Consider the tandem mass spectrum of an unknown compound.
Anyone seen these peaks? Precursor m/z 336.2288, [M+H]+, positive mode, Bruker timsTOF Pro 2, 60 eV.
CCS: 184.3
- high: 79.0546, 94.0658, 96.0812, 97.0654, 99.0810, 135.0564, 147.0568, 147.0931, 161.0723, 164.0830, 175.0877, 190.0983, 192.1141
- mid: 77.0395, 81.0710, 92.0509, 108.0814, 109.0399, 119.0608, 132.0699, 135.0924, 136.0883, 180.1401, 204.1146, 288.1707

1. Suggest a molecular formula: C18H29N3O3
2. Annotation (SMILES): CCOC(=O)c1[nH]c(C2CCN(CC3CCOCC3)CC2)nc1C
